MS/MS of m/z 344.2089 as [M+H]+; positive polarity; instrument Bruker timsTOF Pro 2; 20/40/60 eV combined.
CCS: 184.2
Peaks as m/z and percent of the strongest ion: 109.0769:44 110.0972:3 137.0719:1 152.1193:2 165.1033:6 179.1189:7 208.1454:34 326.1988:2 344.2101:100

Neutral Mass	343.2008
Formula	C18H25N5O2
Fragments	208.1454 C11H18N3O+; 179.1189 C10H15N2O+; 109.0769 C6H9N2+
Smiles	CCc1nnc(C23CCCC2CN(C(=O)Cc2c(C)n[nH]c2C)C3)o1
